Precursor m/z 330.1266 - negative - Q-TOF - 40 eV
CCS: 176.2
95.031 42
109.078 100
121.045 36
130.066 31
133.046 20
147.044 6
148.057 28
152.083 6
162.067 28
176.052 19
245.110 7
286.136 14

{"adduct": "[M-H]-", "neutral_mass": "331.1332", "candidate_formulas": "C9H20ClF2N7O2 (+1.1 ppm), C17H18FN3O3 (+2.0 ppm), C17H21ClF3N (+7.3 ppm); 54 CHNOPSFCl formulas within 10 ppm", "formula": "C17H18FN3O3", "groups": "carboxylic acid, amide, benzene ring, pyrazole, aryl fluoride", "name": "5-fluoro-2-(1,3,5-trimethyl-1H-pyrazole-4-carbonyl)-1,2,3,4-tetrahydroisoquinoline-8-carboxylic acid", "smiles": "Cc1nn(C)c(C)c1C(=O)N1CCc2c(F)ccc(C(=O)O)c2C1"}
